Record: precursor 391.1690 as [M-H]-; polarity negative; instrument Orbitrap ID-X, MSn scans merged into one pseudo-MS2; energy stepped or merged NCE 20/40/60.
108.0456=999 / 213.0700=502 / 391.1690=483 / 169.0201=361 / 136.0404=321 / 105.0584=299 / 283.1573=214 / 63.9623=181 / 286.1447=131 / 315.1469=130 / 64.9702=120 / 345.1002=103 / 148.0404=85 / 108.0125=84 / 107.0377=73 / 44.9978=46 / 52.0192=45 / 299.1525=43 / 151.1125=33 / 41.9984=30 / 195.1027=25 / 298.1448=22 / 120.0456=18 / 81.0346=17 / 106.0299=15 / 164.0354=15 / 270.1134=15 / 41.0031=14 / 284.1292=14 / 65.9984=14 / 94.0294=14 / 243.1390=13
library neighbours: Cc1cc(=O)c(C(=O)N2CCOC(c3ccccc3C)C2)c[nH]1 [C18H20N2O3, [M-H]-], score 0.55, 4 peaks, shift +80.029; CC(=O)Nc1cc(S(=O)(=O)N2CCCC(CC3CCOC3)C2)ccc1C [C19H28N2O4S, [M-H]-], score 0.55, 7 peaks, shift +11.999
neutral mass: 392.1770
candidate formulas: C20H28N2O4S (-1.8 ppm), C11H27F3N8S2 (+2.7 ppm), C26H23F3 (+2.8 ppm), C15H31F3N2O2S2 (-4.2 ppm); 56 CHNOPSFCl formulas within 5 ppm
formula: C20H28N2O4S
fragments: 283.1573 C18H21NO2-, 213.0700 C9H13N2O2S-, 169.0201 C7H7NO2S-, 105.0584 C7H7N-, 63.9623 O2S-
diagnostic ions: 41.9984 = cyanate
smiles: Cc1ccc(S(=O)(=O)N(C)C)cc1NC(=O)C12CCC(C)(C(=O)C1)C2(C)C
